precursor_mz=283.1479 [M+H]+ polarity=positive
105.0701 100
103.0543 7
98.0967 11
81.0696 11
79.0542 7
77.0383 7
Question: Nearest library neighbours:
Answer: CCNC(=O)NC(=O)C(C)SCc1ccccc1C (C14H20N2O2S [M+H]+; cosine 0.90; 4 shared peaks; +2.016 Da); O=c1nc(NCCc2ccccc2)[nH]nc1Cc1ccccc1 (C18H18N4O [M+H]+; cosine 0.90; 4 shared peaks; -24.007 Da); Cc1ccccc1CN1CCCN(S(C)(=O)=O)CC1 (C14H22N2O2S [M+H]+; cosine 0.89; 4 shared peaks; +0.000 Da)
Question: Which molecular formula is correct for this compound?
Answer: C14H22N2O2S
Question: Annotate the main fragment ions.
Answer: 105.0701 C8H9+; 103.0543 C8H7+; 98.0967 C6H12N+; 81.0696 C6H9+; 79.0542 C6H7+; 77.0383 C6H5+
Question: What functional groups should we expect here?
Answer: primary amine, sulfonamide, benzene ring
Question: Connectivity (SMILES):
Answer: NCC1(NS(=O)(=O)Cc2ccccc2C)CCCC1
Question: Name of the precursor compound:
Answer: N-[1-(aminomethyl)cyclopentyl]-1-(2-methylphenyl)methanesulfonamide
Question: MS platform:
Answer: Bruker timsTOF Pro 2
Question: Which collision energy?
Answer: 40 eV
Question: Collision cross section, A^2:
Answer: 161.9
